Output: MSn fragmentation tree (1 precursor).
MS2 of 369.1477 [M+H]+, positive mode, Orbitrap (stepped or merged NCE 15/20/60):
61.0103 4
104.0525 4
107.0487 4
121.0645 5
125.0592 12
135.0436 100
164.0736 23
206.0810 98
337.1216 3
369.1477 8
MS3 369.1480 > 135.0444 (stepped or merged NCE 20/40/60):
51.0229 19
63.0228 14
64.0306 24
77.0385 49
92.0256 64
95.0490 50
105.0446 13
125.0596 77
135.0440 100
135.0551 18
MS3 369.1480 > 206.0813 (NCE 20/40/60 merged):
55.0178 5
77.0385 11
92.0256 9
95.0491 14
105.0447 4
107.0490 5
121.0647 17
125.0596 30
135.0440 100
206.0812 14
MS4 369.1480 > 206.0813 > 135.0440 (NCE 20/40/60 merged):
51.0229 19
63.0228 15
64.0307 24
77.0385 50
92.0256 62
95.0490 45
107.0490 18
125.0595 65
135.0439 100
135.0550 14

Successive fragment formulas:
C17H25N2O5S+ -(C9H18N2O3S)-> C8H7O2+
C17H25N2O5S+ -(C6H13NO2S)-> C11H12NO3+ -(C3H5NO)-> C8H7O2+
1. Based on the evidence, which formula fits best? C17H24N2O5S
2. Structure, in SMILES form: COC(=O)C(CCSC)NC(=O)CCNC(=O)c1cccc(OC)c1
